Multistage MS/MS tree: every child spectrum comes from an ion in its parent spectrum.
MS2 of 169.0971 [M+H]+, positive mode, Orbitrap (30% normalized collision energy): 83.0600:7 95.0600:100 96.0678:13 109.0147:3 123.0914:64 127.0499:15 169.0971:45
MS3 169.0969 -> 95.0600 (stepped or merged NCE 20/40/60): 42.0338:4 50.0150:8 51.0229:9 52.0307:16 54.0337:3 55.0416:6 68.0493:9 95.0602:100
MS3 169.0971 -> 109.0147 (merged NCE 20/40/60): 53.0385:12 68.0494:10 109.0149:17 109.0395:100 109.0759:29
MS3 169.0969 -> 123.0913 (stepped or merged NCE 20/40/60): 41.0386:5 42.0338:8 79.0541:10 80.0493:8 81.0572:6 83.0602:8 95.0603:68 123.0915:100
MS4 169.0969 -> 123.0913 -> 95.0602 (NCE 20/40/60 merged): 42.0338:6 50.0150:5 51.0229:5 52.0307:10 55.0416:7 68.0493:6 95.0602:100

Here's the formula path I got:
C8H13N2O2+ -(C3H6O2)-> C5H7N2+
C8H13N2O2+ -(CH2O2)-> C7H11N2+ -(C2H4)-> C5H7N2+
{"formula": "C8H12N2O2", "smiles": "CC(Cc1ccnn1C)C(=O)O"}
